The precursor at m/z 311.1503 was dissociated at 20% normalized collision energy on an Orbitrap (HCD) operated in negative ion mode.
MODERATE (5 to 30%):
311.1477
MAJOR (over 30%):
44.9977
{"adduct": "[M+HCOO]-", "candidate_formulas": "C15H22O4 (+1.1 ppm), C16H18N4 (-3.9 ppm), C10H23ClN4O2 (+4.3 ppm); 7 CHNOPSFCl formulas within 5 ppm", "formula": "C15H22O4", "class": "Terpene lactones", "np_class": "Terpenoids; Sesquiterpenoids; Eudesmane sesquiterpenoids", "name": "(3R,3aR,5aR,8R,9bS)-3a,8-dihydroxy-3,5a,9-trimethyl-3a,4,5,5a,6,7,8,9b-octahydronaphtho[1,2-b]furan-2(3H)-one", "smiles": "CC1=C2C3OC(=O)C(C)C3(O)CCC2(C)CCC1O"}
